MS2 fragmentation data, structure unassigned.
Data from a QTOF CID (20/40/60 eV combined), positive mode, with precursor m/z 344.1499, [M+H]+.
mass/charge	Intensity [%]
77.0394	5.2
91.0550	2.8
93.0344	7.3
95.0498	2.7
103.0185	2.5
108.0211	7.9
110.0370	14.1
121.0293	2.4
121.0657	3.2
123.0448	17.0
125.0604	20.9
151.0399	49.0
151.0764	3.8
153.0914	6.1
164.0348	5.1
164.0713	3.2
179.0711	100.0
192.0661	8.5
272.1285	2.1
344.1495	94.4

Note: [M+H]+ assumed; M = 344.1499 - 1.0073 = 343.1426 Da.
52 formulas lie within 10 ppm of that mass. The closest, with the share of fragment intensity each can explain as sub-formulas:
C19H21NO5 +1.9 ppm, 100%
C14H22ClN5O3 +4.4 ppm, 100%
C13H22N5O4P +4.9 ppm, 100%
C12H18FN7O4 +6.4 ppm, 100%
Tied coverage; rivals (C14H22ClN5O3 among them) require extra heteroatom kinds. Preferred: C19H21NO5, +1.9 ppm, RDBE 10.
Given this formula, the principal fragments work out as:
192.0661 C10H10NO3+, loss of C9H12O2
179.0711 C10H11O3+, loss of C9H11NO2
151.0399 C8H7O3+, loss of C11H15NO2
125.0604 C7H9O2+, loss of C12H13NO3
123.0448 C7H7O2+, loss of C12H15NO3
Taken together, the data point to CCOC(=O)c1ccc(NC(=O)c2ccc(OC)c(OCC)c2)cc1 (C19H21NO5).
